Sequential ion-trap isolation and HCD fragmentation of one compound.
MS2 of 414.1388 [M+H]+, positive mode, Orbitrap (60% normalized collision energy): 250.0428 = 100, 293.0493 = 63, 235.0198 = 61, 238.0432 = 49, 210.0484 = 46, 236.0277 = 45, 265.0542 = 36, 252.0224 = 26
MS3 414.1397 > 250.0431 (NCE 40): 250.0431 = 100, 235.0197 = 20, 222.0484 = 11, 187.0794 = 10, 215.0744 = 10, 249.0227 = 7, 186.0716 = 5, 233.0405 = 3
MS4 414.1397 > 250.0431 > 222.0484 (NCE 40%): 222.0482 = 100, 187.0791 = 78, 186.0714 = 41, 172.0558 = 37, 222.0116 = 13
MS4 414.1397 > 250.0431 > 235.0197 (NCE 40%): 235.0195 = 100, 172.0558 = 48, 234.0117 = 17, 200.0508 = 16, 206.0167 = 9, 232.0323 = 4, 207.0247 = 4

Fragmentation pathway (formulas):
C22H22ClFN3O2+ -(C9H12N2O)-> C13H10ClFNO+ -(CO)-> C12H10ClFN+
C22H22ClFN3O2+ -(C9H12N2O)-> C13H10ClFNO+ -(CH3)-> C12H7ClFNO+
Formula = C22H21ClFN3O2
Smiles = c12ccc(Cl)c(F)c1n(C)c1c(c2=O)CN(C(=O)Nc2cc(C)ccc2C)CC1
